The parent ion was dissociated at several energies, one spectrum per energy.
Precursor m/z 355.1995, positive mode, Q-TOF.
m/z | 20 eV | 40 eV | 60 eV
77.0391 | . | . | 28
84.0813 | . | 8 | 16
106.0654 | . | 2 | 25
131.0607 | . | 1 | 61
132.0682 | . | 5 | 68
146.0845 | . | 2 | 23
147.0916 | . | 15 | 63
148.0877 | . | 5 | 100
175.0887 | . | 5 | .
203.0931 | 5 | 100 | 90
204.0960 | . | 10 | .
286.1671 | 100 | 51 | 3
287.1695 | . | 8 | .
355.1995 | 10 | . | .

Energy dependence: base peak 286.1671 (C15H20N5O+) at low CE -> 148.0877 (C8H10N3+) at high CE.
1. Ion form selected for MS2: [M+H]+
2. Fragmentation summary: 286.1671 C15H20N5O+, 203.0931 C10H11N4O+, 148.0877 C8H10N3+, 84.0813 C5H10N+
3. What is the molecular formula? C17H22N8O
4. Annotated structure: Cc1c(-c2cc(C(=O)N3CCCC3Cn3cncn3)[nH]n2)c(C)nn1C
